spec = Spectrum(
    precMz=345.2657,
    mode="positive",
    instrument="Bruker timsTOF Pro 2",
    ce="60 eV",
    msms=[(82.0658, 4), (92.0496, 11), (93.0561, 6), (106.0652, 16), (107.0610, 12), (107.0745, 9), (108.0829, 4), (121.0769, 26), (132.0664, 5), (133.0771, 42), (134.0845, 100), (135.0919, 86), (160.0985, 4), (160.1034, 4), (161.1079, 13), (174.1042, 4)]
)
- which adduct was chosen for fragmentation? [M+H]+
- What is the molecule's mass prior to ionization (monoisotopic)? 344.2576
- Neutral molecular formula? C20H32N4O
- Main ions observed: 161.1079 C10H13N2+; 135.0919 C8H11N2+; 134.0845 C8H10N2+; 133.0771 C8H9N2+; 121.0769 C7H9N2+; 107.0610 C6H7N2+; 106.0652 C7H8N+; 92.0496 C6H6N+
- Precursor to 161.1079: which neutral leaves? C10H20N2O
- What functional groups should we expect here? secondary amine; tertiary amine; pyridine; piperazine
- Annotated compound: 3-ethoxy-N-{[6-(4-methylpiperazin-1-yl)pyridin-3-yl]methyl}spiro[3.3]heptan-1-amine
- SMILES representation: C1(NCc2ccc(N3CCN(C)CC3)nc2)CC(OCC)C12CCC2
